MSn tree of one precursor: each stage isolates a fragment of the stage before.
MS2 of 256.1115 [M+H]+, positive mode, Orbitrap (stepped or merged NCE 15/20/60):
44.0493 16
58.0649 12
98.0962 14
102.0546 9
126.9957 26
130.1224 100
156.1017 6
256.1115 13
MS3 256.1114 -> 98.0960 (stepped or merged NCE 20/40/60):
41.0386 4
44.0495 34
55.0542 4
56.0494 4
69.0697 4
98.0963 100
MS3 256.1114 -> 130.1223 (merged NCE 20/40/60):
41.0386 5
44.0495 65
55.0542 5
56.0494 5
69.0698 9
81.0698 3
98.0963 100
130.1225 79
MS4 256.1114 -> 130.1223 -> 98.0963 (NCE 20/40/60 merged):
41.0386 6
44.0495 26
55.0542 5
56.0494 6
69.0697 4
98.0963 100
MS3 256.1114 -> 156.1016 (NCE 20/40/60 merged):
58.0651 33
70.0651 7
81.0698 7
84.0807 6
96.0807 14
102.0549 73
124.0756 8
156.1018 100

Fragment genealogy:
C11H18N3O2S+ -(C5H6N2O2S)-> C6H12N+
C11H18N3O2S+ -(C4H2N2OS)-> C7H16NO+ -(CH4O)-> C6H12N+
C11H18N3O2S+ -(C3H4N2S)-> C8H14NO2+
formula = C11H17N3O2S
smiles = COC1CCCN(C(=O)Nc2nccs2)CC1
